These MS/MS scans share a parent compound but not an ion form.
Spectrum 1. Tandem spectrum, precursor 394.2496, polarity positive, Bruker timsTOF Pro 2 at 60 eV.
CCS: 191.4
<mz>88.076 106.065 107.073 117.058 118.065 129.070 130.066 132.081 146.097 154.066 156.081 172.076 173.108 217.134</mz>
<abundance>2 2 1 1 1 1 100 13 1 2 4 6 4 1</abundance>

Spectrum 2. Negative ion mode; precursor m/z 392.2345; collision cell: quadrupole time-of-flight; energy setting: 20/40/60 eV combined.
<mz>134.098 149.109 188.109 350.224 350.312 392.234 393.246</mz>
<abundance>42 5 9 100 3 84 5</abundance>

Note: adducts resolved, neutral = 393.2423 from 394.2496 as [M+H]+; 393.2418 from 392.2345 as [M-H]-.
{"formula": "C24H31N3O2", "fragments": "from the [M+H]+ precursor, 173.108 C11H13N2+; 172.076 C11H10NO+; 156.081 C11H10N+; 132.081 C9H10N+; 130.066 C9H8N+", "smiles": "C(CC(=O)NCCN(CC)c1cccc(C)c1)C1CN(C(C)=O)c2ccccc21"}
